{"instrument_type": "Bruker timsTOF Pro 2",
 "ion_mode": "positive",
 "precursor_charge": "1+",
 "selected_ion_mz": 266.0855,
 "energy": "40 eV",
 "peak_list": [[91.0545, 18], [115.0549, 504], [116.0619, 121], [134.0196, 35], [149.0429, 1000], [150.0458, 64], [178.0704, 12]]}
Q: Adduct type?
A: [M+H]+
Q: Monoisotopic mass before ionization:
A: 265.0773
Q: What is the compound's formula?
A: C13H15NO3S
Q: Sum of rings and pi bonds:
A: 7
Q: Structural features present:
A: carboxylic acid; amide; thioether; benzene ring
Q: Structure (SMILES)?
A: c1ccc2c(c1)CCSC2C(=O)NCCC(=O)O
